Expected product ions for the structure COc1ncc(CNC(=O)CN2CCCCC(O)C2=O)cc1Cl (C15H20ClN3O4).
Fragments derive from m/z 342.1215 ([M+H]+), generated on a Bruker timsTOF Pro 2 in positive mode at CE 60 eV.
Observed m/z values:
67.055 Th / 30 (C5H7+)
70.066 Th / 164 (C4H8N+)
85.065 Th / 333 (C5H9O+)
87.001 Th / 999
93.058 Th / 30 (C6H7N+)
96.081 Th / 77 (C6H10N+)
114.092 Th / 848 (C6H12NO+)
114.995 Th / 203
127.019 Th / 49
128.027 Th / 183 (C6H7ClN+)
142.006 Th / 89 (C6H5ClNO+)
156.022 Th / 358 (C7H7ClNO+)
CCS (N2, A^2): 171.8
